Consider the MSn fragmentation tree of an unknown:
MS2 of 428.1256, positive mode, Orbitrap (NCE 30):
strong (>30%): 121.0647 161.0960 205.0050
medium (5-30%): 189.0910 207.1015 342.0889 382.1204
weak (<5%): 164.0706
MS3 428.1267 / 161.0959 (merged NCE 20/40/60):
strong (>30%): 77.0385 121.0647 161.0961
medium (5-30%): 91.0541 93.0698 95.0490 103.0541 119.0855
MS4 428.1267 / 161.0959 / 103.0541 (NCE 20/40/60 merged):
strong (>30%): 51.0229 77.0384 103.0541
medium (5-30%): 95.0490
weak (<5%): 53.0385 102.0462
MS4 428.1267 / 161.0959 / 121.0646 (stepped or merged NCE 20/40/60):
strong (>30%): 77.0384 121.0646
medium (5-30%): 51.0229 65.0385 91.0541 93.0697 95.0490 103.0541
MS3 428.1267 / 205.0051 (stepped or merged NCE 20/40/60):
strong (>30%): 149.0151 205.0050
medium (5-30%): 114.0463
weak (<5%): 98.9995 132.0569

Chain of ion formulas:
C23H23ClNO5+, minus C12H10ClNO4 gives C11H13O+, minus C3H6O gives C8H7+
C23H23ClNO5+, minus C12H10ClNO4 gives C11H13O+, minus C3H4 gives C8H9O+
C23H23ClNO5+, minus C12H17NO3 gives C11H6ClO2+
- Which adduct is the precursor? [M+H]+
- Molecular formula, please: C23H22ClNO5
- Compound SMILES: CC(C)(Oc1ccc(CCNC(=O)c2ccc(-c3ccc(Cl)cc3)o2)cc1)C(=O)O
- Can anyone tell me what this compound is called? 2-[4-(2-{[5-(4-chlorophenyl)-2-furoyl]amino}ethyl)phenoxy]-2-methylpropanoic acid
